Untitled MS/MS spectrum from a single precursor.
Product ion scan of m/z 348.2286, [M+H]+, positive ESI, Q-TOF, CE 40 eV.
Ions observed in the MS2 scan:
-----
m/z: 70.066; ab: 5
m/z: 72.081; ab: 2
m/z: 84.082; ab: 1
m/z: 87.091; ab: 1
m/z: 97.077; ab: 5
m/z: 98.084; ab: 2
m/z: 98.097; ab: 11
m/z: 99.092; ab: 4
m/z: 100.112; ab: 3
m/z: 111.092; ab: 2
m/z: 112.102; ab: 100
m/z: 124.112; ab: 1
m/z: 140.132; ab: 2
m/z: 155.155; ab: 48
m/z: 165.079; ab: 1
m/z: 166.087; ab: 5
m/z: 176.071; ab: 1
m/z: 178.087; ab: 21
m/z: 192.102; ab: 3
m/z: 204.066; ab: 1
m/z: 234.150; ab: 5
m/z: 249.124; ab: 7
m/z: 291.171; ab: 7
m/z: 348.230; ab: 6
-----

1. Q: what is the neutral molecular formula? C19H29N3O3
2. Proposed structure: CC(C)C1CN(CC(=O)Nc2ccc3c(c2)OCCCO3)CCN1C
